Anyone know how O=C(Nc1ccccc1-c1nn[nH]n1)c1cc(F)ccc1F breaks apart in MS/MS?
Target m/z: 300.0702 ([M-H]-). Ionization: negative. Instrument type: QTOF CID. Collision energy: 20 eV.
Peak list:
peaks = {257.054: 1.000, 300.071: (0.816, "C14H8F2N5O-"), 224.052: 0.621, 113.021: (0.221, "C6H3F2-"), 204.046: 0.054}
